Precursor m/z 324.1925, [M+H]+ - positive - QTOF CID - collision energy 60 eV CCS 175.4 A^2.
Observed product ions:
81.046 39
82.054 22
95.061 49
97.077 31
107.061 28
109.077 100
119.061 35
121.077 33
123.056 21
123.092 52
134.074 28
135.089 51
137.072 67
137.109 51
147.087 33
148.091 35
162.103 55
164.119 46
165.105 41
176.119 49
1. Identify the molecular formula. C16H25N3O4
2. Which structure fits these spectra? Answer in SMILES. CCn1ccnc1C1OCCC1NC(=O)COCC1CCCO1
3. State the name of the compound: N-[(2S,3S)-2-(1-ethyl-1H-imidazol-2-yl)oxolan-3-yl]-2-[(oxolan-2-yl)methoxy]acetamide
